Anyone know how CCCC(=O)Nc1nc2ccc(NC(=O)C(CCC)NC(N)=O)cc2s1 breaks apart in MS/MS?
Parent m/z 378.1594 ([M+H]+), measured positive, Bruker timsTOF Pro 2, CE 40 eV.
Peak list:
```text
72.082;6
115.087;6
166.044;93
192.023;9
220.091;60
236.086;4
265.113;100
291.092;6
```
